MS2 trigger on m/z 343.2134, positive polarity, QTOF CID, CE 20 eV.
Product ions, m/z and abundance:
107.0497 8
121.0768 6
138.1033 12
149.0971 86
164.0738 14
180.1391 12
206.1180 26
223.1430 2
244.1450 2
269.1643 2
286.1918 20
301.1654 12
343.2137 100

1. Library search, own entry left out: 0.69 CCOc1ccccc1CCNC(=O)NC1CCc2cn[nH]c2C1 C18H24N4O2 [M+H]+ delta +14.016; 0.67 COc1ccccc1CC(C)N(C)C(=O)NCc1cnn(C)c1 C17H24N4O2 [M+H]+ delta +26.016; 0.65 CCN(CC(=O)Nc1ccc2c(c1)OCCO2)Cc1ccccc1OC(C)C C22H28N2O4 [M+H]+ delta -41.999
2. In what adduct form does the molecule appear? [M+H]+
3. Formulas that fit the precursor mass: C12H26N10S (-0.4 ppm), C19H26N4O2 (+1.6 ppm), C16H32F2O3S (+6.1 ppm), C19H31FO2S (+9.5 ppm); 33 CHNOPSFCl formulas within 10 ppm
4. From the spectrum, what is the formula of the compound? C19H26N4O2
5. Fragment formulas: 206.1180 C12H16NO2+; 180.1391 C11H18NO+; 149.0971 C10H13O+
6. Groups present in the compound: urea, benzene ring, pyrazole
7. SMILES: CC(C)Oc1cccc(CN(C)C(=O)NC2CCc3[nH]ncc3C2)c1
